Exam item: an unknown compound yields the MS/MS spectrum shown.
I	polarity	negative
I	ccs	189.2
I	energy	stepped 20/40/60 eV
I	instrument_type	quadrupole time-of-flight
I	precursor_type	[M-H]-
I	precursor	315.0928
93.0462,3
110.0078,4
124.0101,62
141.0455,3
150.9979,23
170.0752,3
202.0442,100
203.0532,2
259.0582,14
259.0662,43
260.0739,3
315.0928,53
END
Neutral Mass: 316.0994
Precursor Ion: C15H15N4O2S-
Fragments: 259.0662 C12H11N4OS-; 202.0442 C10H8N3S-; 150.9979 C6H3N2OS-; 124.0101 C5H4N2S-; 110.0078 C5H4NS-; 93.0462 C5H5N2-
Formula: C15H16N4O2S
Rdbe: 10
Groups: amide; pyridine
Smiles: CCC(=O)NCC(=O)Nc1ccnc(Sc2ccccn2)c1
Name: N-({[2-(pyridin-2-ylsulfanyl)pyridin-4-yl]carbamoyl}methyl)propanamide
